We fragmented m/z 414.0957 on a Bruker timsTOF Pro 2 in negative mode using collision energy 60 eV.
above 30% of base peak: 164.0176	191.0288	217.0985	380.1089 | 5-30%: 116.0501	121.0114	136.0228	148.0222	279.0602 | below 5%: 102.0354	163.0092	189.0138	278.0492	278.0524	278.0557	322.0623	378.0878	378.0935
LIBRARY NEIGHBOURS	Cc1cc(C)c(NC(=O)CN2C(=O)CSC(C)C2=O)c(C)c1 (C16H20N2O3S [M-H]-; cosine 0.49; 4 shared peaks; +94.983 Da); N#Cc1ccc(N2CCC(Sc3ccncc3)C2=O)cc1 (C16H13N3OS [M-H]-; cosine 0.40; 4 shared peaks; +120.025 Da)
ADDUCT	[M-H]-
FORMULA	C20H21N3O3S2
SMILES	O=C(NCCCO)c1ccc(CSc2nc3sc4c(c3c(=O)[nH]2)CCC4)cc1
